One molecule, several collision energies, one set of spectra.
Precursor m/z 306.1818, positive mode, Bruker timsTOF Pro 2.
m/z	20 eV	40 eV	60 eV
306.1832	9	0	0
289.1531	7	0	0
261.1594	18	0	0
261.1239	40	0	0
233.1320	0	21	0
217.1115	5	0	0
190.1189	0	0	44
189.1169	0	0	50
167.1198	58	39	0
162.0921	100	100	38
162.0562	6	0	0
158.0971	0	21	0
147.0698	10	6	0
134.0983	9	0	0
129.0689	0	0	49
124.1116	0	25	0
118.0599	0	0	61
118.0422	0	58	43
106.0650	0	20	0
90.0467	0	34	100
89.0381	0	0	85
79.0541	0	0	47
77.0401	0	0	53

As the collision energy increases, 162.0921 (C10H12NO+) gives way to 90.0467 (C7H6+) as the dominant ion.
Adduct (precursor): [M+H]+. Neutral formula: C16H23N3O3. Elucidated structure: COC1CC(C(N)=O)N(C(=O)c2ccc(CN(C)C)cc2)C1.
